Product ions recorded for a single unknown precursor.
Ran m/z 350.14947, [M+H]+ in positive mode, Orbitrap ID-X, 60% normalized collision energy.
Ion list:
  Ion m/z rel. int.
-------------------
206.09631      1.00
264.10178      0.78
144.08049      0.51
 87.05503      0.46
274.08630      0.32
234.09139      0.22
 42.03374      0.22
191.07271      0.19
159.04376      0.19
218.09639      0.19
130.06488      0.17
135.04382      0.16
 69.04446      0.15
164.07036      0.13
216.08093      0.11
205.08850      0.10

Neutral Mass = 349.1426
Precursor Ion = C20H20N3O3+
Fragments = 274.08630 C18H12NO2+; 264.10178 C17H14NO2+; 234.09139 C16H12NO+; 206.09631 C15H12N+; 191.07271 C14H9N+; 144.08049 C10H10N+; 87.05503 C3H7N2O+; 42.03374 C2H4N+
Diagnostic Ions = 130.06488 = indolylmethyl (quinolinium)
Formula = C20H19N3O3
Rdbe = 13
Groups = amide, secondary amine, benzene ring, indole
Smiles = CNC(=O)C1Cc2c([nH]c3ccccc23)C(c2ccc3c(c2)OCO3)N1
